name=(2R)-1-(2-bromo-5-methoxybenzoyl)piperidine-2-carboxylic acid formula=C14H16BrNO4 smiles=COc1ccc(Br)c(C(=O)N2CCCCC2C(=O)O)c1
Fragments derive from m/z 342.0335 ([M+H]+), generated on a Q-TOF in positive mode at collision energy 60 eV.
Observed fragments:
77.039:7 78.047:31 141.942:8 154.950:45 156.965:6 169.937:100 184.961:27 212.955:17
